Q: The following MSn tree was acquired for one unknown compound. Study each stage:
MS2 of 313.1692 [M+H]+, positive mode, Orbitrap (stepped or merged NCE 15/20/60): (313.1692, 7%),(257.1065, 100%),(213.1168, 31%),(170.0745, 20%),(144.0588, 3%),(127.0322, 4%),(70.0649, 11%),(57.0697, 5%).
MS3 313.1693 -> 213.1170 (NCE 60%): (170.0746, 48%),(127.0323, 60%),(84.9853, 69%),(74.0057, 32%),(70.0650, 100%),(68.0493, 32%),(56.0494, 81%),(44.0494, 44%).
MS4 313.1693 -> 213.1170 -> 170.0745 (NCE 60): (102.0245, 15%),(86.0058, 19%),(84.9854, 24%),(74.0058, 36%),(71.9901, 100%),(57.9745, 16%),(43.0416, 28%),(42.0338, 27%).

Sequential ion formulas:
C14H25N4O2S+ -(C5H8O2)-> C9H17N4S+ -(C2H5N)-> C7H12N3S+
Q: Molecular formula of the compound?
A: C14H24N4O2S
Q: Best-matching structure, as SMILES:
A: N1(C(=O)OC(C)(C)C)CCN(c2nnc(C(C)C)s2)CC1
Q: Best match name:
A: tert-butyl 4-[5-(propan-2-yl)-1,3,4-thiadiazol-2-yl]piperazine-1-carboxylate
